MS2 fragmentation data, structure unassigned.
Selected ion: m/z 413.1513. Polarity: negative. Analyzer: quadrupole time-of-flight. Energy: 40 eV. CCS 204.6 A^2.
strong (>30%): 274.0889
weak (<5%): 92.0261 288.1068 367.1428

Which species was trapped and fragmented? [M+HCOO]-. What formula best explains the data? C24H20N2O2. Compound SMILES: O=C(NCc1ccc2ccccc2c1)c1cccc(OCc2cccnc2)c1. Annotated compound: N-[(naphthalen-2-yl)methyl]-3-[(pyridin-3-yl)methoxy]benzamide.
